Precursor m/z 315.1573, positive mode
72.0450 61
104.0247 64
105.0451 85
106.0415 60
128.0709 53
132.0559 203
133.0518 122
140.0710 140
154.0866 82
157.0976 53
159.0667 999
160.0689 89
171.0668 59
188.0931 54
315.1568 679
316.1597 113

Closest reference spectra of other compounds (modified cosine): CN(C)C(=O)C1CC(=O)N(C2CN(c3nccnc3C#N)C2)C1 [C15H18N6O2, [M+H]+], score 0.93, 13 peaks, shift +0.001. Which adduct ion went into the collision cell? [M+H]+. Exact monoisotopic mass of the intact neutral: 314.1491. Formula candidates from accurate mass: C15H18N6O2 (+2.9 ppm), C15H26N2OS2 (+4.4 ppm), C10H19ClN10 (+5.6 ppm), C13H28FO3PS (+6.2 ppm), C16H27O2PS (+9.8 ppm); 42 CHNOPSFCl formulas within 10 ppm. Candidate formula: C15H18N6O2. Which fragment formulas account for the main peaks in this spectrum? 159.0667 C8H7N4+, 140.0710 C7H10NO2+, 132.0559 C7H6N3+. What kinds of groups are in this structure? amide, lactam, nitrile. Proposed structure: CN(C)C(=O)C1CC(=O)N(C2CN(c3cnc(C#N)cn3)C2)C1. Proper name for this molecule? 1-[1-(5-cyanopyrazin-2-yl)azetidin-3-yl]-N,N-dimethyl-5-oxopyrrolidine-3-carboxamide. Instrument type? Bruker timsTOF Pro 2. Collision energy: stepped 20/40/60 eV.
